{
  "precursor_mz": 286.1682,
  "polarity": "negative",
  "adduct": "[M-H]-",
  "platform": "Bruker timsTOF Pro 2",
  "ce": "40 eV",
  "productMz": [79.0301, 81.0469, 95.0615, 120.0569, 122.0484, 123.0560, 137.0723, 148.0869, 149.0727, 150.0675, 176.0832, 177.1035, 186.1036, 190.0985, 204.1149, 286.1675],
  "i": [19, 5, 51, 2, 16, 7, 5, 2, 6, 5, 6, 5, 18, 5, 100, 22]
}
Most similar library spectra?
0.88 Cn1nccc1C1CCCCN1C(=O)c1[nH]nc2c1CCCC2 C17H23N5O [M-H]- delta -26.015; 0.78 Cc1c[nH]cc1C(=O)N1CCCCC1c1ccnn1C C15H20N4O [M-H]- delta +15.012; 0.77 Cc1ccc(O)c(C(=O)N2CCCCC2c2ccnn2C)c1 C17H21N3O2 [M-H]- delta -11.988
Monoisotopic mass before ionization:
287.1746
Chemical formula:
C15H21N5O
Which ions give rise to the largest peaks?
204.1149 C11H14N3O-, 95.0615 C5H7N2-, 79.0301 C4H3N2-
Putative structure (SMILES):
Cc1[nH]nc(C(=O)N2CCCCC2c2ccnn2C)c1C
Which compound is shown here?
1-(4,5-dimethyl-1H-pyrazole-3-carbonyl)-2-(1-methyl-1H-pyrazol-5-yl)piperidine
